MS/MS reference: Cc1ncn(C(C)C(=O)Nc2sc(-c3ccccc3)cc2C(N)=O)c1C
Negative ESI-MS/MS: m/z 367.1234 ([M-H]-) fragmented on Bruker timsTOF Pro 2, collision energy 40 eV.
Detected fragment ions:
95.061 <13> [C5H7N2-]
174.038 <100> [C10H8NS-]
183.056 <77>
200.018 <52> [C11H6NOS-]
217.045 <8> [C11H9N2OS-]
324.116 <7> [C18H18N3OS-]
334.089 <11> [C18H14N4OS-]
349.112 <16> [C19H17N4OS-]
